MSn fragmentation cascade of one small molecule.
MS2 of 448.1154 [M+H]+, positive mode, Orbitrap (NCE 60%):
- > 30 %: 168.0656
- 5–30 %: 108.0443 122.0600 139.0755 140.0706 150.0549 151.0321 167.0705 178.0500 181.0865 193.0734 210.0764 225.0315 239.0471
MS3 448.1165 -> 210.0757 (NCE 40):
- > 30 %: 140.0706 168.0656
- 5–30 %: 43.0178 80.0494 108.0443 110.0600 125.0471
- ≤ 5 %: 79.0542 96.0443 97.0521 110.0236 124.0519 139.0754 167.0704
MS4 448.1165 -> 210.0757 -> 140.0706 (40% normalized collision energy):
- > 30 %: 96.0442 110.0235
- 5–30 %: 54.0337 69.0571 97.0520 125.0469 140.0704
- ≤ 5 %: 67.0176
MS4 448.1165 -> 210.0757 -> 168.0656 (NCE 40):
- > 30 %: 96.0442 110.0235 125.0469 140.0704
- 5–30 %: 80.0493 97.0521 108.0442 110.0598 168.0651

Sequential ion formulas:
C22H23ClNO7+ -(C12H11ClO3)-> C10H12NO4+ -(C3H2O2)-> C7H10NO2+
C22H23ClNO7+ -(C12H11ClO3)-> C10H12NO4+ -(C2H2O)-> C8H10NO3+
- What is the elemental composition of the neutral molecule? C22H22ClNO7
- Annotation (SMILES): COc1cc(NC(=O)COc2cc3oc(=O)c(C)c(C)c3cc2Cl)cc(OC)c1OC
